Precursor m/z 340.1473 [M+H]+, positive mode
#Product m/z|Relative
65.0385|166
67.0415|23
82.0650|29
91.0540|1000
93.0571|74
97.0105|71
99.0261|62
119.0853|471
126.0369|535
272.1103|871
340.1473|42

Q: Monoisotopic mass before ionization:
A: 339.1405
Q: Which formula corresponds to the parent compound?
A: C19H21N3OS
Q: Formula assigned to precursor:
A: C19H22N3OS+
Q: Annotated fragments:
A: 272.1103 C16H18NOS+; 126.0369 C6H8NS+; 91.0540 C7H7+
Q: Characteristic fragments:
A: 91.0540 = benzyl/tropylium
Q: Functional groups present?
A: amide; benzene ring; thiophene; pyrazole
Q: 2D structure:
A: CCC(C(=O)NCC(c1ccsc1)n1cccn1)c1ccccc1
Q: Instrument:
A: Orbitrap ID-X, MSn scans merged into one pseudo-MS2
Q: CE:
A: merged NCE 15/20/40/60
